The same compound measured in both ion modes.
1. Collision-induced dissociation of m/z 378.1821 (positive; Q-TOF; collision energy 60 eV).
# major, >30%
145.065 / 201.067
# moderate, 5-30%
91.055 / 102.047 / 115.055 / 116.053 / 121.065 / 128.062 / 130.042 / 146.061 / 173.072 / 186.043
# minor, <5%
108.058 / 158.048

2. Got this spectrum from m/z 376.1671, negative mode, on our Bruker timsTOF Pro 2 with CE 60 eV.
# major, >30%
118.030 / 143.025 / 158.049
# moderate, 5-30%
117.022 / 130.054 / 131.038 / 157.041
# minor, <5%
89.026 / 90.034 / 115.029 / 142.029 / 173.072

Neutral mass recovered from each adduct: 377.1748 from 378.1821 as [M+H]+, 377.1744 from 376.1671 as [M-H]-.
{"formula": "C22H23N3O3", "fragments": "from the [M-H]- precursor, 158.049 C9H6N2O-; 157.041 C9H5N2O-; 130.054 C8H6N2-", "smiles": "COc1cccc(-c2cc(C(=O)NCC3CCOC3c3ccccc3)[nH]n2)c1", "name": "3-(3-methoxyphenyl)-N-{[(2R,3S)-2-phenyloxolan-3-yl]methyl}-1H-pyrazole-5-carboxamide"}
